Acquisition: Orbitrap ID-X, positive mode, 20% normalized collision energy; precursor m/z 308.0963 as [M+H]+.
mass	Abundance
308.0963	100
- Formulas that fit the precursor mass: C16H13N5S (-0.5 ppm), C10H20F3NO2S2 (+0.9 ppm), C18H14ClN3 (+4.6 ppm); 23 CHNOPSFCl formulas within 5 ppm
- Formula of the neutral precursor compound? C16H13N5S
